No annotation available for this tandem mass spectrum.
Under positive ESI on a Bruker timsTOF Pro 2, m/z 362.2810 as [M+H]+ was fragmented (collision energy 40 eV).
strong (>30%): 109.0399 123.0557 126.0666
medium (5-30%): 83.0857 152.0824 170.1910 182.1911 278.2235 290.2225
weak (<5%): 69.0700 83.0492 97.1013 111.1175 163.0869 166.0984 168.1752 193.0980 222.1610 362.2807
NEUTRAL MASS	361.2729
PRECURSOR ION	C21H36N3O2+
FRAGMENTS	278.2235 C16H28N3O+; 170.1910 C11H24N+; 152.0824 C7H10N3O+; 123.0557 C6H7N2O+; 109.0399 C5H5N2O+
FORMULA	C21H35N3O2
RDBE	6
GROUPS	amide; piperidine; pyrazole
SMILES	Cc1cc(C(=O)N2C(C)CC(C(C)(C)C)CC2C)n(C2CCOCC2)n1
